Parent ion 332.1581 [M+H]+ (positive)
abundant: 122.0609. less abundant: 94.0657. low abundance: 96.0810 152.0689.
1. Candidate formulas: C15H20F3N3O2 (+0.2 ppm), C10H26FN5O2S2 (-1.1 ppm), C12H21N5O6 (+5.0 ppm), C21H18FN3 (+7.1 ppm), C11H16F3N9 (+8.3 ppm); 42 CHNOPSFCl formulas within 10 ppm
2. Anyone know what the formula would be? C15H20F3N3O2
3. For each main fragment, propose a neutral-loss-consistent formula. 152.0689 C6H9F3N+; 94.0657 C6H8N+
4. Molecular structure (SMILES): CC(=O)N1CC(NC(=O)c2[nH]c(C)cc2C)CCC1C(F)(F)F
5. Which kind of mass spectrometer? Bruker timsTOF Pro 2
6. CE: 40 eV
7. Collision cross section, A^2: 170.6
